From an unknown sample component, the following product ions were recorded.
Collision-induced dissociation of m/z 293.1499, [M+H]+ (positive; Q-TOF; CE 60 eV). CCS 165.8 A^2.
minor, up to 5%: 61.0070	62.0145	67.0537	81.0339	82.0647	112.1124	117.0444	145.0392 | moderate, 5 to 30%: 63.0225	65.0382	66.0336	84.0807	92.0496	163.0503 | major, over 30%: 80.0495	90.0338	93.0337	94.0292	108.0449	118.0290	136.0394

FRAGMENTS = 136.0394 C7H6NO2+, 118.0290 C7H4NO+, 108.0449 C6H6NO+, 93.0337 C6H5O+, 90.0338 C6H4N+
FORMULA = C15H20N2O4
RDBE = 7
GROUPS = carboxylic acid; amide; pyridine
SMILES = CCN(CC1CCCO1)C(=O)c1ccc(C(=O)O)c(C)n1
